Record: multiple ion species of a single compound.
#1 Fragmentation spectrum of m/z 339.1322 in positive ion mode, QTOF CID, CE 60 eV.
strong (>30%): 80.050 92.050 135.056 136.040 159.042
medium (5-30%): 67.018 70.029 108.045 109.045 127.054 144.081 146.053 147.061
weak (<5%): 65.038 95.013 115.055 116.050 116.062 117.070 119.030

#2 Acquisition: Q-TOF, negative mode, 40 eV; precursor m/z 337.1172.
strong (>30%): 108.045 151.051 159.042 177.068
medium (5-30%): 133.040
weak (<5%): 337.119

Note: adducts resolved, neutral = 338.1249 from 339.1322 as [M+H]+, 338.1245 from 337.1172 as [M-H]-.
- Proposed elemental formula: C17H17F3N2O2
- Interpreted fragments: from the [M+H]+ precursor, 159.042 C8H6F3+; 136.040 C7H6NO2+; 135.056 C7H7N2O+; 92.050 C6H6N+; 80.050 C5H6N+
- Which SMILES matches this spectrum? Cc1cc(=O)c(C(=O)NC(C)Cc2ccccc2C(F)(F)F)c[nH]1
- Give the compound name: 6-methyl-4-oxo-N-{1-[2-(trifluoromethyl)phenyl]propan-2-yl}-1,4-dihydropyridine-3-carboxamide
